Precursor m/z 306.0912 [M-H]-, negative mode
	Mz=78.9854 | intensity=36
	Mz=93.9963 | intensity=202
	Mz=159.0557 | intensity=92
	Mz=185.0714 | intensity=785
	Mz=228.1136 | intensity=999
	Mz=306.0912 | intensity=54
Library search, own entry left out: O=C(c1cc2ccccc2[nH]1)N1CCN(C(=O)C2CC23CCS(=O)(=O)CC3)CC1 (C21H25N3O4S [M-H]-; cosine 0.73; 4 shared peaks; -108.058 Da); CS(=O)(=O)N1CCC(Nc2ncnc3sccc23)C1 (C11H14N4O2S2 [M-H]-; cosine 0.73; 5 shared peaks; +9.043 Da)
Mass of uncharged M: 307.0991
Formula: C14H17N3O3S
Exercise: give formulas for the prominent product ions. 228.1136 C13H14N3O-, 185.0714 C11H9N2O-, 159.0557 C9H7N2O-, 93.9963 CH4NO2S-, 78.9854 CH3O2S-
Number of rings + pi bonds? 8
Canonical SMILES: O=S(C)(=O)N1CCN(C(=O)c2cccc3cc[nH]c23)CC1
Which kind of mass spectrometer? Orbitrap ID-X
Collision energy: 30% (normalized)
